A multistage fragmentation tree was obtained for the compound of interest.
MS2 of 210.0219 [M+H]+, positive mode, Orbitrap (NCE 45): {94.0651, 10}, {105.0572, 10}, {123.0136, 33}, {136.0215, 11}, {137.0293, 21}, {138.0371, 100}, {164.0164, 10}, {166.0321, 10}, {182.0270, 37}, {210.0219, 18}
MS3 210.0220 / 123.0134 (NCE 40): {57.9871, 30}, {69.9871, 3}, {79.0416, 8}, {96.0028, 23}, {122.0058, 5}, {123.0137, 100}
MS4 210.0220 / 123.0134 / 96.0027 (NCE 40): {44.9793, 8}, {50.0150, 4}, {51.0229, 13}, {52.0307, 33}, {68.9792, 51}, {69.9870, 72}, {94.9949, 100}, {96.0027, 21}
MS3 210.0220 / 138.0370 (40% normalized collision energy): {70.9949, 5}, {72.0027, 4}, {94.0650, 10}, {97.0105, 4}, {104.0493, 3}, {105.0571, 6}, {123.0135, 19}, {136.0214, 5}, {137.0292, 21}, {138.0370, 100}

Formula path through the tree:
C9H8NO3S+, minus C3H3O3 gives C6H5NS+, minus CHN gives C5H4S+
C9H8NO3S+, minus C2O3 gives C7H8NS+
1. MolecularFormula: C9H7NO3S
2. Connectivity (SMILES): Cc1sc(-c2ccco2)nc1C(=O)O
3. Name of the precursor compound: 2-(furan-2-yl)-5-methyl-1,3-thiazole-4-carboxylic acid
